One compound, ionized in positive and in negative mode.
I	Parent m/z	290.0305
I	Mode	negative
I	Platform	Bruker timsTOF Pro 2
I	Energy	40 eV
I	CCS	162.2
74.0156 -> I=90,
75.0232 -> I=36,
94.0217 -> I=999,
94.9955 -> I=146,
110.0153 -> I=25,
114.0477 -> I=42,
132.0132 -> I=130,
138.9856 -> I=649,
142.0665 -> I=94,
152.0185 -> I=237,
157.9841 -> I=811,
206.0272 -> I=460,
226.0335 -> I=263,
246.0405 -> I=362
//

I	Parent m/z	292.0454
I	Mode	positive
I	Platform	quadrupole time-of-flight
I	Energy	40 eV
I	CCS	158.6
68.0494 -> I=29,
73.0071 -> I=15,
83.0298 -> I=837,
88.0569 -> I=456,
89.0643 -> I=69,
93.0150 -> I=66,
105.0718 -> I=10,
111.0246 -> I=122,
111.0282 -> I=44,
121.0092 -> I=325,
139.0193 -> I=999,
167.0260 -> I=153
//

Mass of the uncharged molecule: 291.0378 from 290.0305 as [M-H]-, 291.0381 from 292.0454 as [M+H]+.
What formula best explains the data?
C11H11F2NO4S
Top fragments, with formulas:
from the [M+H]+ precursor, 139.0193 C7H4FO2+; 111.0246 C6H4FO+; 89.0643 C4H8FN+; 88.0569 C4H7FN+
What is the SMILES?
O=C(O)c1ccc(S(=O)(=O)N2CCC(F)C2)cc1F
